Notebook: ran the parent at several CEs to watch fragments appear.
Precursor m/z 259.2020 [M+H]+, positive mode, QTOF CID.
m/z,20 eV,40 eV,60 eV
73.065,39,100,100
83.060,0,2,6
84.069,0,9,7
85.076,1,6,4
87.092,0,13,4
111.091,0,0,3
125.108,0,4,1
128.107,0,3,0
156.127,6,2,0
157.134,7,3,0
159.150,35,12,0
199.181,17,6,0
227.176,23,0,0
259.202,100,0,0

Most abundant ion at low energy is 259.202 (C13H27N2O3+); at high energy it is 73.065 (C4H9O+).
Q: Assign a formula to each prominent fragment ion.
227.176 C12H23N2O2+, 199.181 C11H23N2O+, 159.150 C8H19N2O+, 87.092 C4H11N2+, 73.065 C4H9O+
Deduce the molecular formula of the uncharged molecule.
C13H26N2O3
Q: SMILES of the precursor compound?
CCC(CO)N1CCN(C(=O)C(C)(C)OC)CC1
